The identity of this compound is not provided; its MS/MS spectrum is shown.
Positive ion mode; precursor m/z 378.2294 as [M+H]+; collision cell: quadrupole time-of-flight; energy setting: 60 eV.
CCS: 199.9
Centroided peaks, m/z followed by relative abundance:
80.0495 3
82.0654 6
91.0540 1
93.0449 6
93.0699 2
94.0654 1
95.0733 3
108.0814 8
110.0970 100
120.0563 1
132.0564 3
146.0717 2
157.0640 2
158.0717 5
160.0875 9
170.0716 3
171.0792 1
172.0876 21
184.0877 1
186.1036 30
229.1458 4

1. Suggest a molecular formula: C22H27N5O
2. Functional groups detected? amide, tertiary amine, benzene ring, pyridine, piperidine
3. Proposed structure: n1nc2ccccn2c1C1CCN(C(C)C(=O)Nc2cc(C)cc(C)c2)CC1
